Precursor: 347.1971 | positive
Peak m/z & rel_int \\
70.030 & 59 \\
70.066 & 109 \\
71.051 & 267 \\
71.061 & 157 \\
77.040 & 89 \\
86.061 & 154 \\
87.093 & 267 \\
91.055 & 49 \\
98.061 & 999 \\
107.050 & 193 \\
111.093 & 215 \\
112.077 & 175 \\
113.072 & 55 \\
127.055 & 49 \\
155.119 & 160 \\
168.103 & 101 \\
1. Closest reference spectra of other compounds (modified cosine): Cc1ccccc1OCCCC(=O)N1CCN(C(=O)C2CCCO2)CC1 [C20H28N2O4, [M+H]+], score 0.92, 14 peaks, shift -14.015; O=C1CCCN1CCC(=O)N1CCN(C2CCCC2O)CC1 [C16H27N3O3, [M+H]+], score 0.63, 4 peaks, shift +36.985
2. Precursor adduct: [M+H]+
3. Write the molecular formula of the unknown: C19H26N2O4
4. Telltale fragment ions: 77.040 = phenyl
5. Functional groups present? amide; benzene ring; piperazine
6. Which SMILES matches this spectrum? O=C(CCCOc1ccccc1)N1CCN(C(=O)C2CCCO2)CC1
7. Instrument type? Bruker timsTOF Pro 2
8. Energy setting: 60 eV
9. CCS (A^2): 188.7
